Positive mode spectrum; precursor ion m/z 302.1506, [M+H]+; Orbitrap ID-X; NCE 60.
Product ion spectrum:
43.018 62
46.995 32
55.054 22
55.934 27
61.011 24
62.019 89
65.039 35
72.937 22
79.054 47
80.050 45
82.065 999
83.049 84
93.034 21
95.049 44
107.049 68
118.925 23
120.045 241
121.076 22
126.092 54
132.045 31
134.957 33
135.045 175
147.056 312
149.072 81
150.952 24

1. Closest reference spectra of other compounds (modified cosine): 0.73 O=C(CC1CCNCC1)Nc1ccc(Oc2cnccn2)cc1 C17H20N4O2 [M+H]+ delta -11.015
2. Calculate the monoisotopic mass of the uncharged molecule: 301.1426
3. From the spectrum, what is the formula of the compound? C16H19N3O3
4. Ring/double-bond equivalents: 9
5. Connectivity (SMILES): c1ccc2c(c1)OCC(c1noc(CC3CCNCC3)n1)O2
